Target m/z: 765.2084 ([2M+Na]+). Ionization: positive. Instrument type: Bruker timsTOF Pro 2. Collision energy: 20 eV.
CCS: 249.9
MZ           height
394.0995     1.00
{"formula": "C16H16F3N3O4", "rdbe": "9"}
